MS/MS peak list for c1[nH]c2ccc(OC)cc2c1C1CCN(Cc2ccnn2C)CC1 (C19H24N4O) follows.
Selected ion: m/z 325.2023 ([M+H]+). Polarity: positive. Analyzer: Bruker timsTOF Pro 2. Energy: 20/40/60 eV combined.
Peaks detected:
95.0612 999 C5H7N2+
325.2032 741 C19H25N4O+
242.1295 184
178.1348 62 C10H16N3+
174.0920 42 C11H12NO+
230.1419 35 C14H18N2O+
160.0762 29 C10H10NO+
148.0768 28 C9H10NO+
229.1344 27 C14H17N2O+
84.0816 22 C5H10N+
